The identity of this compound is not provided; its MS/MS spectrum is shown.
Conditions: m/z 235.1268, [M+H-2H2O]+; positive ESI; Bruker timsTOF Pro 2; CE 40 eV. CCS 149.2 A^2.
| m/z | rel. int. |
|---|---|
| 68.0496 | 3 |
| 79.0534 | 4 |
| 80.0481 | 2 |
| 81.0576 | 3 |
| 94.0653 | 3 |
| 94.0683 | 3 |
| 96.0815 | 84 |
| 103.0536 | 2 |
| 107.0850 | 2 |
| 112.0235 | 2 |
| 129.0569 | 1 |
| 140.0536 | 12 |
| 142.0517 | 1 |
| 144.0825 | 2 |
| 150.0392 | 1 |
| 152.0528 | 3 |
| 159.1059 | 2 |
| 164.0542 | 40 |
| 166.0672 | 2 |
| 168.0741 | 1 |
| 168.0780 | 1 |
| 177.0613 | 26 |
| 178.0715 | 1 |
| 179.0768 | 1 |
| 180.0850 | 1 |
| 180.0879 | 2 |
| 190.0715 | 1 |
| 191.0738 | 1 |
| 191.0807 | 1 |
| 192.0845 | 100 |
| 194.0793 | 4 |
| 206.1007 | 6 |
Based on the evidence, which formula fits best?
C13H22N2O2S
Suggested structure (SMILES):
NC(=O)CSCC(=O)N1CCC2CCCCC2C1
Common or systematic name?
2-{[2-(decahydroisoquinolin-2-yl)-2-oxoethyl]sulfanyl}acetamide
